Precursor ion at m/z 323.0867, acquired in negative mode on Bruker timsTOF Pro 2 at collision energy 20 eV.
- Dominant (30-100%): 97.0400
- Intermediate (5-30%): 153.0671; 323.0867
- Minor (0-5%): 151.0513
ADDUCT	[M-H]-
FORMULA	C15H17FN2O3S
FRAGMENTS	153.0671 C7H9N2O2-; 97.0400 C4H5N2O-
NAME	2-{[(5-fluoro-2-methoxyphenyl)methyl]sulfanyl}-N-(3-methyl-1,2-oxazol-5-yl)propanamide
SMILES	COc1ccc(F)cc1CSC(C)C(=O)Nc1cc(C)no1
